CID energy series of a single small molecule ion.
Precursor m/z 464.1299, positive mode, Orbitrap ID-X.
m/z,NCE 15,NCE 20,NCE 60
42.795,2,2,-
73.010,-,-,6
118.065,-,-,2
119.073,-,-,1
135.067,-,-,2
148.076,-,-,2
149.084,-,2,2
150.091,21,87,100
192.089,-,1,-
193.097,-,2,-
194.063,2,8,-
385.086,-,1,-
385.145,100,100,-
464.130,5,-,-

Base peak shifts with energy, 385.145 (C20H23N3O3S+) first, then 150.091 (C9H12NO+) at the top of the ramp.
Question: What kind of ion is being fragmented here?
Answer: [M+H]+
Question: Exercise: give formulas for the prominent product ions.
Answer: 385.145 C20H23N3O3S+, 150.091 C9H12NO+
Question: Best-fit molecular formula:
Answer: C21H25N3O5S2
Question: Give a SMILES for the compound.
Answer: COc1ccc(N(C(C)C(=O)NN=Cc2ccc(OC3CSC3)cc2)S(C)(=O)=O)cc1
